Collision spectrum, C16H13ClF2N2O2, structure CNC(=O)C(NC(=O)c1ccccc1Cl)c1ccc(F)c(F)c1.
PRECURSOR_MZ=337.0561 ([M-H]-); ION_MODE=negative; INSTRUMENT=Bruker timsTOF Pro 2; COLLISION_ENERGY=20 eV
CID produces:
- 225.049 ... 999
- 337.058 ... 768 C16H12ClF2N2O2-
- 168.027 ... 393 C8H4F2NO-
- 244.058 ... 334 C14H8F2NO-
- 306.014 ... 143 C15H7ClF2NO2-
- 140.031 ... 95 C7H4F2N-
CCS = 174.6
